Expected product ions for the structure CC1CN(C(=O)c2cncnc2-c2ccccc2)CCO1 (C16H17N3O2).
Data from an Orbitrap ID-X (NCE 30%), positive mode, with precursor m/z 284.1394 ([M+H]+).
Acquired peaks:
99.0676:4[C5H9NO+] 100.0754:12[C5H10NO+] 130.0650:2 158.0598:14 183.0551:76[C11H7N2O+] 185.0707:100[C11H9N2O+] 256.1444:8[C15H18N3O+] 284.1393:32[C16H18N3O2+]
